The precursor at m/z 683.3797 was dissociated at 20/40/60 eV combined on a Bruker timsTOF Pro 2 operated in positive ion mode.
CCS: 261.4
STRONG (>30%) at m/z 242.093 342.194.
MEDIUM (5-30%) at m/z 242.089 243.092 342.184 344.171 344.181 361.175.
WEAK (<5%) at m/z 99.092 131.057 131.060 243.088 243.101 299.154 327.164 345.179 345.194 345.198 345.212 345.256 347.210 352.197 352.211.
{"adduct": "[2M+H]+", "precursor_ion": "C36H47N10O4+", "formula": "C18H23N5O2", "smiles": "CN1CCN(C(=O)c2ccc(CNC(=O)c3cnn(C)c3)cc2)CC1"}
